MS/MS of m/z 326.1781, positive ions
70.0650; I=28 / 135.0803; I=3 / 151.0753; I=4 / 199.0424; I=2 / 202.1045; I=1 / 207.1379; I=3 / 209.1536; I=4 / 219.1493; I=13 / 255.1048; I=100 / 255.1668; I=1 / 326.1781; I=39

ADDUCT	[M+H]+
CANDIDATE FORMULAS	C17H27NO3S (-1.0 ppm), C10H21F6N5 (+2.2 ppm), C14H28FNO4S (-4.6 ppm); 12 CHNOPSFCl formulas within 5 ppm
FORMULA	C17H27NO3S
DIAGNOSTIC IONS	70.0650 = pyrrolinium (proline/pyrrolidine immonium)
SMILES	CCCCOc1ccc(S(=O)(=O)N2CCCC2)cc1C(C)C
INSTRUMENT	Orbitrap ID-X
COLLISION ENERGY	NCE 20%
